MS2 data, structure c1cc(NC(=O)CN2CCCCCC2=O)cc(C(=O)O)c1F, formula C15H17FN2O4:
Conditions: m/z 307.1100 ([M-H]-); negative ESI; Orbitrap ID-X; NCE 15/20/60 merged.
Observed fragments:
# abundant [over 30%]
110.041 / 263.120
# less abundant [5 to 30%]
167.062 / 307.110
# low abundance [up to 5%]
41.998 / 90.034 / 144.045 / 271.109
